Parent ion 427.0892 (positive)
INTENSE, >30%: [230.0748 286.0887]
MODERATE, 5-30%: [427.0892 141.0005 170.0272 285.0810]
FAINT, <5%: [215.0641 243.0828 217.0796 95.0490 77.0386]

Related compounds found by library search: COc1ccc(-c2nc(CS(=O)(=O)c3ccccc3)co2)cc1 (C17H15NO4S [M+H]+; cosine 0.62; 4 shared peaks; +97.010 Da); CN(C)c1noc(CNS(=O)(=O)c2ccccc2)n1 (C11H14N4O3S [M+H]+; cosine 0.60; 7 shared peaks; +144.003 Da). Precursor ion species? [M+H]+. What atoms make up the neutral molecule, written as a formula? C20H18N4O3S2. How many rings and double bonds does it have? 14. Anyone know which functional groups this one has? sulfonamide; benzene ring; thiazole. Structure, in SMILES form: CCc1nc(-c2cccc(-c3noc(CNS(=O)(=O)c4ccccc4)n3)c2)cs1. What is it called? N-({3-[3-(2-ETHYL-1,3-THIAZOL-4-YL)PHENYL]-1,2,4-OXADIAZOL-5-YL}METHYL)BENZENESULFONAMIDE. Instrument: Orbitrap ID-X. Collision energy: NCE 30%.
